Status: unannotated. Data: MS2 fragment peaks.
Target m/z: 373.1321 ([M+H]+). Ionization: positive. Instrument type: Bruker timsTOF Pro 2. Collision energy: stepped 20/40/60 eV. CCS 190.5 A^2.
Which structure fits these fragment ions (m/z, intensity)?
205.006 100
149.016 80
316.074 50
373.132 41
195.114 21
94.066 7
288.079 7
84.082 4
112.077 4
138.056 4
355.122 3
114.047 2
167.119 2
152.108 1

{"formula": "C20H21ClN2O3", "smiles": "O=C(NC1CC1)C1CCCN(C(=O)c2ccc(-c3ccccc3Cl)o2)C1"}
